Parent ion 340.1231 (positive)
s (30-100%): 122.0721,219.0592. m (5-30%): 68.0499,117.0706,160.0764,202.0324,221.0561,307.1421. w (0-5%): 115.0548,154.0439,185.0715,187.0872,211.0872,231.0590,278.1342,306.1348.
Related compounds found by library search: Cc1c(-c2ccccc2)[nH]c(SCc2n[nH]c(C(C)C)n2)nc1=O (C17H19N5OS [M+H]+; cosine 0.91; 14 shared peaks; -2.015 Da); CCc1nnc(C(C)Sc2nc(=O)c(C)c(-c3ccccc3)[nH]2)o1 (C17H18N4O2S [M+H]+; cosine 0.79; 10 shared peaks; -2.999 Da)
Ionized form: [M+H]+
State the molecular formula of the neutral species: C17H17N5OS
Which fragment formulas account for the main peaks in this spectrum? 219.0592 C11H11N2OS+, 202.0324 C11H8NOS+, 187.0872 C11H11N2O+, 185.0715 C11H9N2O+, 122.0721 C6H8N3+
What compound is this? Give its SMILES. Cc1c(-c2ccccc2)[nH]c(SCc2nc(C3CC3)n[nH]2)nc1=O
Instrument: Bruker timsTOF Pro 2
CE: 40 eV
Collision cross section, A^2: 175.8
